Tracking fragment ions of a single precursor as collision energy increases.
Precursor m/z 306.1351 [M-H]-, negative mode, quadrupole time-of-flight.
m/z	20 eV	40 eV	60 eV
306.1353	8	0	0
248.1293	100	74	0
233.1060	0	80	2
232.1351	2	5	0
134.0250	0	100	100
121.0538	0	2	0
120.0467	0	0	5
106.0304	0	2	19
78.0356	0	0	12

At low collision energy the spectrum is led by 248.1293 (C14H18NO3-); at high energy, 134.0250 (C7H4NO2-) takes over.
Fragment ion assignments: 248.1293 C14H18NO3-; 233.1060 C13H15NO3-; 134.0250 C7H4NO2-; 78.0356 C5H4N-
Neutral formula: C16H21NO5
Compound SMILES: CC1OCCCC1C(=O)N(C)c1ccc(OCC(=O)O)cc1
Which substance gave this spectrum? 2-[4-(N-methyl-2-methyloxane-3-amido)phenoxy]acetic acid
